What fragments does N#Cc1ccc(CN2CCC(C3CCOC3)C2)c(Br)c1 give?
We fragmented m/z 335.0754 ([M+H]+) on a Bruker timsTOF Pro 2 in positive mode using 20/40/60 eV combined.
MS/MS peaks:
88.031 ... 0.024
114.035 ... 0.085 (C8H4N+)
115.042 ... 0.340 (C8H5N+)
140.108 ... 0.055 (C8H14NO+)
193.960 ... 0.969 (C8H5BrN+)
335.076 ... 1.000 (C16H20BrN2O+)
CCS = 173.7
